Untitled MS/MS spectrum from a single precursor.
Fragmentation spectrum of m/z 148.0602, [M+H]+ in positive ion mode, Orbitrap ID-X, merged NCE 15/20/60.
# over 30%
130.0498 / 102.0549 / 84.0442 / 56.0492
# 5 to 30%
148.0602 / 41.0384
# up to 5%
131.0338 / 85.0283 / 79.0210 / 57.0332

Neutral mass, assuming [M+H]+: 148.0602 - 1.0073 = 147.0529 Da.
Got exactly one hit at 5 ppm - C5H9NO4, -1.6 ppm error, RDBE 2.
Major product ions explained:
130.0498 C5H8NO3+, loss of water (H2O)
102.0549 C4H8NO2+, loss of formic acid (or H2O + CO) (CH2O2)
84.0442 C4H6NO+, loss of CH4O3
56.0492 C3H6N+, loss of C2H4O4
41.0384 C3H5+, loss of C2H5NO4
These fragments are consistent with L-glutamic acid, C5H9NO4 (NC(CCC(=O)O)C(=O)O).
Metabolite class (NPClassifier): Amino acids and Peptides / Small peptides / Aminoacids
